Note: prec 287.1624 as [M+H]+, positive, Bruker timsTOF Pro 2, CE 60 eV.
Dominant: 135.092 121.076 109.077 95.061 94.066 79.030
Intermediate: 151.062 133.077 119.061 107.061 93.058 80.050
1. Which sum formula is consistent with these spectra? C14H18N6O
2. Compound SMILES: Cn1ccc(C2CCN(c3ccc(C(N)=O)nn3)CC2)n1
